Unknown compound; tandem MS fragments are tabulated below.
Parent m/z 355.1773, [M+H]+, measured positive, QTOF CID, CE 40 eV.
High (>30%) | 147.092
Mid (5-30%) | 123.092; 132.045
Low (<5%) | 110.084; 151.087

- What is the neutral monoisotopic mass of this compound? 354.1692
- Which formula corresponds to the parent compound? C19H22N4O3
- Title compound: 4-{2-[(2S,4R)-2-(4,5-dimethyl-1H-imidazol-2-yl)-4-methoxypyrrolidin-1-yl]-2-oxoethoxy}benzonitrile
- Any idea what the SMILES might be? COC1CC(c2nc(C)c(C)[nH]2)N(C(=O)COc2ccc(C#N)cc2)C1
